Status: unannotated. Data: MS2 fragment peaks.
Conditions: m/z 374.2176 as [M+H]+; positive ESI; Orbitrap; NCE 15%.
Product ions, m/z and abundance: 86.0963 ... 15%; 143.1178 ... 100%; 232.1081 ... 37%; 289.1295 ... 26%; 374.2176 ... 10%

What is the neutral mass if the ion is [M+H]+? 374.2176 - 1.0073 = 373.2103 Da.
With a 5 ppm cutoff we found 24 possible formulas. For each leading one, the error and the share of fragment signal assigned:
C14H28ClN9O -0.6 ppm, 100%
C11H31N7O5S -1.1 ppm, 100%
C19H27N5O3 -2.9 ppm, 100%
Rather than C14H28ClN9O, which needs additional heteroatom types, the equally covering C19H27N5O3 is selected (-2.9 ppm, RDBE 9).
With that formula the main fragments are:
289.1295 C14H17N4O3+, loss of piperidine (C5H11N)
232.1081 C12H14N3O2+, loss of C7H14N2O
143.1178 C7H15N2O+, loss of C12H13N3O2
86.0963 C5H12N+, loss of C14H16N4O3
Annotated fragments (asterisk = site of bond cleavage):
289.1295 *C(=O)CNC(=O)CCc1c(C)c2c(C)nn(C)c2[nH]c1=O
232.1081 *C(=O)CCc1c(C)c2c(C)nn(C)c2[nH]c1=O
143.1178 *NCC(=O)N1CCCCC1
86.0963 *N1CCCCC1
Formula C19H27N5O3 - structure O=c1[nH]c2c(c(C)nn2C)c(C)c1CCC(=O)NCC(=O)N1CCCCC1.
